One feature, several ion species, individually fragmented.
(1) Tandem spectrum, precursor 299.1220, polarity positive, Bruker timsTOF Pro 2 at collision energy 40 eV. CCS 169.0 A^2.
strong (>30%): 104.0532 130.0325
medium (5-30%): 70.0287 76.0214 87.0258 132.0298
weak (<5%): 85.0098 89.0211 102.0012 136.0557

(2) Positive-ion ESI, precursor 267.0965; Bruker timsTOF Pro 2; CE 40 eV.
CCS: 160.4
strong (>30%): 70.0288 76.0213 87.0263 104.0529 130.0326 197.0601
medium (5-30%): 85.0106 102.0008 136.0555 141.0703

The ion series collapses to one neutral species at 298.1147 from 299.1220 as [M+H]+; 298.1154 from 267.0965 as [M+H-CH3OH]+.
Formula: C14H19FN2O2S
Fragments: from the [M+H]+ precursor, 130.0325 C5H8NOS+, 104.0532 C4H10NS+, 87.0258 C4H7S+, 76.0214 C2H6NS+, 70.0287 C3H4NO+
Smiles: c1(F)ccc(C(CNC(=O)N2CCSCC2)OC)cc1
